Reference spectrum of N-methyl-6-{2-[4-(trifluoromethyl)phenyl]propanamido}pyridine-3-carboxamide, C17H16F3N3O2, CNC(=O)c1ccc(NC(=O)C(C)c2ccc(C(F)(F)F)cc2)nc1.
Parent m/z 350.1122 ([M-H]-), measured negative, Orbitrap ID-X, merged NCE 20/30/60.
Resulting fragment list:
m/z 41.998 : 58 [CNO-]; 93.045 : 187 [C5H5N2-]; 113.039 : 37 [C9H5-]; 117.034 : 33; 119.025 : 98 [C6H3N2O-]; 133.045 : 210 [C9H6F-]; 150.067 : 122 [C7H8N3O-]; 153.052 : 437 [C9H7F2-]; 173.058 : 571 [C9H8F3-]; 176.046 : 1000 [C8H6N3O2-]; 350.112 : 164 [C17H15F3N3O2-].
